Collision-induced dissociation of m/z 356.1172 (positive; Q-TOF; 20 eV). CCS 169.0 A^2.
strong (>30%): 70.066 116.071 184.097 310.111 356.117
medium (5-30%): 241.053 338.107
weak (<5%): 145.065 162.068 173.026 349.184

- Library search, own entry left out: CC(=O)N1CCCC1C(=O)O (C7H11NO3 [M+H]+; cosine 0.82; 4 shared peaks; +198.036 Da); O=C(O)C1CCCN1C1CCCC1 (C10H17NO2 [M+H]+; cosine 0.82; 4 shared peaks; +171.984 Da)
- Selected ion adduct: [M+H]+
- Give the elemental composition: C16H21NO6S
- Exercise: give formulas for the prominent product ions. 310.111 C15H20NO4S+, 241.053 C11H13O4S+, 184.097 C9H14NO3+, 116.071 C5H10NO2+, 70.066 C4H8N+
- Compound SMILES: CS(=O)(=O)c1ccc(OCCCC(=O)N2CCCC2C(=O)O)cc1
